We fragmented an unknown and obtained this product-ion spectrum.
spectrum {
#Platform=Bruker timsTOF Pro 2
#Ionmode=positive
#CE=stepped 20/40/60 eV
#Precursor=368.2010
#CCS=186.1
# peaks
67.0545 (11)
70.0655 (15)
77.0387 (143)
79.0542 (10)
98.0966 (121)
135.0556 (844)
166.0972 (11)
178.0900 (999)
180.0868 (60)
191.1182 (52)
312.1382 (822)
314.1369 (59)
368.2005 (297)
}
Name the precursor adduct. [M+H]+
Which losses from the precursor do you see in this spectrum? C4H8 (butene) to 312.1382
What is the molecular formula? C18H29N3O3S
Top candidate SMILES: CN(C(=O)c1cc(C2CC2)n(C(C)(C)C)n1)C1CCCC1S(C)(=O)=O
